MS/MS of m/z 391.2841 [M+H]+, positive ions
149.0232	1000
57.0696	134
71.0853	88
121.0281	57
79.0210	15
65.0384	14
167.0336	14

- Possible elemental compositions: C24H38O4 (-0.5 ppm), C18H39N4O3P (+2.2 ppm), C17H38N6O2S (-2.2 ppm), C15H32F2N10 (-2.9 ppm), C17H35FN6O3 (+3.5 ppm); 11 CHNOPSFCl formulas within 5 ppm
- Suggest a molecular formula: C24H38O4
- What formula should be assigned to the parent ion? C24H39O4+
- What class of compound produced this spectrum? Benzene and substituted derivatives
- Any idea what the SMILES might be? CCCCCCCCOC(=O)c1ccccc1C(=O)OCCCCCCCC
- So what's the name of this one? Dioctyl phthalate
- Instrument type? Orbitrap ID-X
- Collision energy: NCE 60%
